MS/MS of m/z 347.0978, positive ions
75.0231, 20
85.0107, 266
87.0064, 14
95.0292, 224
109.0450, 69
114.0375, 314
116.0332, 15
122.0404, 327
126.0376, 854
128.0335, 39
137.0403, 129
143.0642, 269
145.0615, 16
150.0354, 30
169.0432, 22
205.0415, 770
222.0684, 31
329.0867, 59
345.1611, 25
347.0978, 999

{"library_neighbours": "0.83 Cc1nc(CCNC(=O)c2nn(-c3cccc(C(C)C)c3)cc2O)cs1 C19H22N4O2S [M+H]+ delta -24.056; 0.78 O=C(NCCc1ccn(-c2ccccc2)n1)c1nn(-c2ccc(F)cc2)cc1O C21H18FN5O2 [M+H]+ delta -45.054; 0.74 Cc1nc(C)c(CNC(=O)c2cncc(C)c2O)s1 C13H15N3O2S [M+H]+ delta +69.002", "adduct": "[M+H]+", "neutral_mass": "346.0900", "formula": "C16H15FN4O2S", "fragments": "205.0415 C10H6FN2O2+; 143.0642 C6H11N2S+; 126.0376 C6H8NS+; 114.0375 C5H8NS+; 95.0292 C6H4F+", "smiles": "Cc1nc(CCNC(=O)c2nn(-c3ccc(F)cc3)cc2O)cs1", "instrument": "Bruker timsTOF Pro 2", "collision_energy": "stepped 20/40/60 eV", "ccs": "184.0"}
